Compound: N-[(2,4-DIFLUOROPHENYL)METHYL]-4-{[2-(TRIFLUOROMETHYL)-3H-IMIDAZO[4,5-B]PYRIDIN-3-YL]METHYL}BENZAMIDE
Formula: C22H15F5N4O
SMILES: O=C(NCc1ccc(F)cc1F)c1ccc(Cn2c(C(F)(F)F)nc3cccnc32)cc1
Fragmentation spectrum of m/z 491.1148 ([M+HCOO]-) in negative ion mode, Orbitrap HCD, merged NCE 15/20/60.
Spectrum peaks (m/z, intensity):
- s [> 30 %]: 186.0276 [C7H3F3N3-]
- m [5–30 %]: 44.9977 445.1093 [C22H14F5N4O-]
- w [≤ 5 %]: 301.0694
